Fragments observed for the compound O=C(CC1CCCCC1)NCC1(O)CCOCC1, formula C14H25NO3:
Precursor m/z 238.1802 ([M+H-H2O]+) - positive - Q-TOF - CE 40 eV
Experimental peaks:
67.056 (23); 69.070 (19); 77.038 (11); 79.053 (17); 80.051 (3); 81.057 (4); 83.086 (9); 84.081 (27); 94.065 (18); 96.080 (37); 97.064 (71); 97.102 (100); 114.092 (26); 142.122 (3)
CCS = 164.2
